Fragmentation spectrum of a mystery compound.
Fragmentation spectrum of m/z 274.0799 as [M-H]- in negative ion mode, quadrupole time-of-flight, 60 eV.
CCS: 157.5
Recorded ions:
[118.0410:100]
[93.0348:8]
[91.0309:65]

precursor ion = C14H10F2N3O-
fragments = 118.0410 C6H4N3-; 93.0348 C6H5O-
formula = C14H11F2N3O
smiles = N#Cc1ccc(NCc2ccccc2OC(F)F)nc1
